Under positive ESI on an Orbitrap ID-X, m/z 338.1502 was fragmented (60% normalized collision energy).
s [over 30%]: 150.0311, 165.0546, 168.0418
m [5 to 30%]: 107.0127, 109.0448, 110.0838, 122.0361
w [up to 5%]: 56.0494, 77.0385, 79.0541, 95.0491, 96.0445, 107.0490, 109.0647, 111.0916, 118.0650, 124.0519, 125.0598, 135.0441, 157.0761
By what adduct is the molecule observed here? [M+H]+. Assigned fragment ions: 165.0546 C9H9O3+, 150.0311 C8H6O3+, 122.0361 C7H6O2+, 95.0491 C6H7O+, 79.0541 C6H7+. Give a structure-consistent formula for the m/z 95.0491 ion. C6H7O+. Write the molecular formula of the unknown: C19H19N3O3. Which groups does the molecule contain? amide; methoxy; benzene ring; pyrazole. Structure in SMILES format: c1ccccc1-n1ncc(NC(=O)c2c(OC)cccc2OC)c1C.
